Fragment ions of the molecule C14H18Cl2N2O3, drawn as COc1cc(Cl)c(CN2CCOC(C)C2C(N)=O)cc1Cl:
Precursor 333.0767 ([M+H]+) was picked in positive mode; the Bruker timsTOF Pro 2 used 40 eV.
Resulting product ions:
STRONG: 188.988 [C8H7Cl2O+]
MEDIUM: 111.001 [C6H4Cl+]	138.995 [C7H4ClO+]
CCS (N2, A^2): 172.8
